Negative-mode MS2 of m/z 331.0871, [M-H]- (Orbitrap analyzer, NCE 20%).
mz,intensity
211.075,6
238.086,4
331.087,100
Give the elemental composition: C15H16N4O3S. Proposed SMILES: CCOc1ccc(S(=O)(=O)Nc2cnc3ccnn3c2)cc1C.
